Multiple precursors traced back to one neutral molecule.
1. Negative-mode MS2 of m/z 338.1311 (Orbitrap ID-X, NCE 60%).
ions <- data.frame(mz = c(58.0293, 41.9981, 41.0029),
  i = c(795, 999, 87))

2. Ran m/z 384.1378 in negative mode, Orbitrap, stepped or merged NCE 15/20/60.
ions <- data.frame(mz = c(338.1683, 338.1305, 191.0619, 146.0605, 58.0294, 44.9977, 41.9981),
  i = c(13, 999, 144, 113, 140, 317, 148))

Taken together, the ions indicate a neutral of 339.1384 from 338.1311 as [M-H]-; 339.1396 from 384.1378 as [M+HCOO]-.
Question: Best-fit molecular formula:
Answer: C19H18FN3O2
Question: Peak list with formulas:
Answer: from the [M-H]- precursor, 58.0293 C2H4NO-, 41.9981 CNO-, 41.0029 C2HO-
Question: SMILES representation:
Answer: c1ccccc1C(CC(N)=O)NC(=O)c1cn(C)c2ccc(F)cc12
